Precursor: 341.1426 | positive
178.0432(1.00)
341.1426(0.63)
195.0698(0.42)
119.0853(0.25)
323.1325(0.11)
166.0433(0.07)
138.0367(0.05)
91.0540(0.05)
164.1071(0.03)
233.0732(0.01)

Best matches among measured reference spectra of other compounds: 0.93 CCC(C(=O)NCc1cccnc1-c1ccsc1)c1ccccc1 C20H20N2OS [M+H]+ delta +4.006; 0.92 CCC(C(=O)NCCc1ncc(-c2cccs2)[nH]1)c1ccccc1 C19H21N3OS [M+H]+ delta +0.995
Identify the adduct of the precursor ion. [M+H]+
Deduce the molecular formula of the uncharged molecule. C18H20N4OS
In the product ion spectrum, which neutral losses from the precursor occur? H2O (water) to 323.1325
From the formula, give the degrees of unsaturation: 11
Molecular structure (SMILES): CCC(C(=O)NCCc1csc(-n2cccn2)n1)c1ccccc1
Instrument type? Orbitrap ID-X
Collision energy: NCE 20%
